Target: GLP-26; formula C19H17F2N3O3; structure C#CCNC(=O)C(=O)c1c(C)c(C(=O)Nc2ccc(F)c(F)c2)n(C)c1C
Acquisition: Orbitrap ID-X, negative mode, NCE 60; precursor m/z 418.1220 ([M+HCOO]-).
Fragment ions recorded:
263.099=100 128.031=79 154.011=77(C7H2F2NO-) 41.998=25(CNO-) 108.081=18(C7H10N-) 146.061=9(C9H8NO-) 82.029=8(C4H4NO-) 134.004=5(C7HFNO-) 120.081=4(C8H10N-) 175.064=4(C10H9NO2-) 147.032=4 247.068=4(C13H9F2N2O-) 145.053=3(C9H7NO-) 275.099=3 160.077=3 160.040=3(C9H6NO2-) 233.052=3 81.021=2(C4H3NO-) 162.056=2(C9H8NO2-) 185.048=2(C11H7NO2-)
